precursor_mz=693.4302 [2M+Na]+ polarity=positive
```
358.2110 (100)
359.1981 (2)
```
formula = C18H29N3O3
fragments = 358.2110 C18H29N3NaO3+
instrument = Bruker timsTOF Pro 2
collision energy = 60 eV
ccs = 271.6
